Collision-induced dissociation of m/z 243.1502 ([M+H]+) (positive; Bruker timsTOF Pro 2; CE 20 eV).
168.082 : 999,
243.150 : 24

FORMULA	C15H18N2O
FRAGMENTS	168.082 C12H10N+
SMILES	OCCCNC(c1ccccc1)c1ccccn1
